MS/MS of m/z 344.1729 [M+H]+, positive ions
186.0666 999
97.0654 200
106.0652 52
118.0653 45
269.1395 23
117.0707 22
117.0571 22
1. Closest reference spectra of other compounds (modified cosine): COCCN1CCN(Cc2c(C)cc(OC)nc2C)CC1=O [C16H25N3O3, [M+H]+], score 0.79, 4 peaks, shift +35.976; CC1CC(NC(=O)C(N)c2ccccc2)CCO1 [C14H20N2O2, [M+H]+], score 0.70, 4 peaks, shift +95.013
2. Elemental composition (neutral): C17H21N5O3
3. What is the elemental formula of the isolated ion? C17H22N5O3+
4. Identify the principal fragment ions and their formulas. 186.0666 C10H8N3O+; 106.0652 C7H8N+; 97.0654 C6H9O+
5. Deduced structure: Cc1nn(-c2ccccc2)nc1C(=O)NCC1(C(N)=O)CCOCC1
6. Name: N-[(4-carbamoyloxan-4-yl)methyl]-5-methyl-2-phenyl-2H-1,2,3-triazole-4-carboxamide
7. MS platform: Bruker timsTOF Pro 2
8. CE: 40 eV
9. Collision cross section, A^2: 186.3
